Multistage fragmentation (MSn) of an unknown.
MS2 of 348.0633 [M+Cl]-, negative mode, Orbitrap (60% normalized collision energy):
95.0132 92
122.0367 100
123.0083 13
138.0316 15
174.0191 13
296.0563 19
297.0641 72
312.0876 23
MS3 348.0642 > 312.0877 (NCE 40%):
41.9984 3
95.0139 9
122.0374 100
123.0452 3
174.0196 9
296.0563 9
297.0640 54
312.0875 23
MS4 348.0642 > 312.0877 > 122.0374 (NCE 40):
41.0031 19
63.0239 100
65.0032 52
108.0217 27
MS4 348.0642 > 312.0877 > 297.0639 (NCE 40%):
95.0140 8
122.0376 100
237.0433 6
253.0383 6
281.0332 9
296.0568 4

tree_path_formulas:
C17H15ClNO5- -(ClH)-> C17H14NO5- -(C10H8NO3)-> C7H6O2-
C17H15ClNO5- -(ClH)-> C17H14NO5- -(CH3)-> C16H11NO5-
1. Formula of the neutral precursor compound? C17H15NO5
2. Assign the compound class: Organoheterocyclic compounds > Isocoumarans
3. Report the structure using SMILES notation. COc1cc(OC)cc(C(=O)Nc2ccc3c(c2)COC3=O)c1
4. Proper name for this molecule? 3,5-dimethoxy-N-(1-oxo-1,3-dihydro-2-benzofuran-5-yl)benzamide
